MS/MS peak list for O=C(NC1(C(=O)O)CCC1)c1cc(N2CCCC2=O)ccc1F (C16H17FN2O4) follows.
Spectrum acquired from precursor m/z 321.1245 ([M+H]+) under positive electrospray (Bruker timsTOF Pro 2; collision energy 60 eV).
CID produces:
strong (>30%): 150.035 [C8H5FNO+] 178.067 [C10H9FNO+] 122.041 [C7H5FN+] 206.062 [C11H9FNO2+] 135.049 [C8H6FN+]
medium (5-30%): 109.046 [C7H6F+] 130.066 123.048 [C7H6FN+] 83.030 103.055 150.072 [C9H9FN+] 133.045 [C9H6F+] 115.055 111.025 148.056 [C9H7FN+] 110.041 [C6H5FN+]
CCS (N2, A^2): 173.4
